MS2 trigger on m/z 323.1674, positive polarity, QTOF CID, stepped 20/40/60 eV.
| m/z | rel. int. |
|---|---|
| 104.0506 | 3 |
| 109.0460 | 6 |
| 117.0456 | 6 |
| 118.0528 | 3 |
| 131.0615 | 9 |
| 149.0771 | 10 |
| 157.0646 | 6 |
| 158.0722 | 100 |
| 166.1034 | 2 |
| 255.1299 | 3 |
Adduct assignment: [M+H]+. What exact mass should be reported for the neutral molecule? 322.1594. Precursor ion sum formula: C19H20FN4+. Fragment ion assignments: 158.0722 C9H8N3+; 149.0771 C10H10F+; 131.0615 C8H7N2+. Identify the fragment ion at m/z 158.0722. C9H8N3+. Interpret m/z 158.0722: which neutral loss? C10H12FN. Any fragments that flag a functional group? 109.0460 = fluorobenzyl. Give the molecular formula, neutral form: C19H19FN4. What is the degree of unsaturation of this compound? 12. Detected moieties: secondary amine, benzene ring, pyridine, imidazole, aryl fluoride. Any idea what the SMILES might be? c1ccc(C(NCC2(c3cccc(F)c3)CC2)c2ncc[nH]2)cn1.
